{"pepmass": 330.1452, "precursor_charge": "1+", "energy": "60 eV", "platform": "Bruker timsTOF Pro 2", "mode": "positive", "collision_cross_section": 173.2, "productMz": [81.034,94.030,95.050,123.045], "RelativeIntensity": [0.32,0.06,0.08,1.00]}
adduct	[M+H]+
formula	C17H19N3O4
groups	amide, pyridine, piperazine, furan
smiles	Cc1cc(C(=O)N2CCN(C(=O)c3ncccc3O)CC2)c(C)o1
